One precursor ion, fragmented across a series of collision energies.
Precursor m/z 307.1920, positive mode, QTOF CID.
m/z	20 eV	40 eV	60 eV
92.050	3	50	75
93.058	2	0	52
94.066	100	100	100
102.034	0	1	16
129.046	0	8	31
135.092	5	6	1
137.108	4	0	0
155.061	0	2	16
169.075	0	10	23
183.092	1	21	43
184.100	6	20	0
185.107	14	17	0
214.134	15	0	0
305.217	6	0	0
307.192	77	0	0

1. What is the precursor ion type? [M+H]+
2. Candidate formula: C19H22N4
3. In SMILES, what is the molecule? CN(Cc1cccnc1)CC1CCN(c2ccc(C#N)cc2)C1
